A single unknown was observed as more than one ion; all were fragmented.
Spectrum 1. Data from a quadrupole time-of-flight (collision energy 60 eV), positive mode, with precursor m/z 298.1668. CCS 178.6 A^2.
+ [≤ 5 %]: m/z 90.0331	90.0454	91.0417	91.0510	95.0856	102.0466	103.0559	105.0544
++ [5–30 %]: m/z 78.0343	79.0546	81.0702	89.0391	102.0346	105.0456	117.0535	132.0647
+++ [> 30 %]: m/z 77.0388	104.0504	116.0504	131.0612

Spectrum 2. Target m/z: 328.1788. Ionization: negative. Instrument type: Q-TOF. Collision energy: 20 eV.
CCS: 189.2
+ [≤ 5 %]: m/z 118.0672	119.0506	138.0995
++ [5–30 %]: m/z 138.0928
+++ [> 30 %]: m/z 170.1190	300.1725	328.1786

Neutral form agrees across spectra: 329.1857 from 298.1668 as [M+H-CH3OH]+, 329.1861 from 328.1788 as [M-H]-.
Formula	C17H23N5O2
Fragments	from the [M+H-CH3OH]+ precursor, 116.0504 C8H6N+, 104.0504 C7H6N+, 89.0391 C7H5+, 78.0343 C5H4N+, 77.0388 C6H5+
Smiles	COC1CCC(CC(=O)NCc2ccc(-c3nnn[nH]3)cc2)CC1
